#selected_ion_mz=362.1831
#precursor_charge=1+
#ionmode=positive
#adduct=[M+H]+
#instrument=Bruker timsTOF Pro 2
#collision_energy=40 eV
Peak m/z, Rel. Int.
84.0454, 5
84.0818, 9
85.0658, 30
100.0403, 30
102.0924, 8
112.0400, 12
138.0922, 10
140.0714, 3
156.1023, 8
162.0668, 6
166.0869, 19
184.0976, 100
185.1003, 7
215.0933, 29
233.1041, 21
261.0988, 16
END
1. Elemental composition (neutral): C17H23N5O4
2. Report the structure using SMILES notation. Cn1c(=O)n(C)c2nc(NC(=O)CCC(=O)N3CCCC3CO)ccc21
